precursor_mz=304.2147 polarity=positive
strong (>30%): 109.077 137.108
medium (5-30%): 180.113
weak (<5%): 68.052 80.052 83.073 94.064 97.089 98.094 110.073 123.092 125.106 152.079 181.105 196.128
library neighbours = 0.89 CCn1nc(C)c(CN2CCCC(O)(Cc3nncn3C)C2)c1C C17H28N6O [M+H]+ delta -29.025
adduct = [M+H]+
candidate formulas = C16H25N5O (+5.0 ppm), C16H33NS2 (+6.5 ppm), C11H25F4N5 (+9.3 ppm), C15H29NO5 (+9.4 ppm); 8 CHNOPSFCl formulas within 10 ppm
formula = C16H25N5O
smiles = CCn1nc(C)c(CNc2nnc(C3CCCCC3)o2)c1C
instrument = Bruker timsTOF Pro 2
collision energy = 40 eV
ccs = 182.7
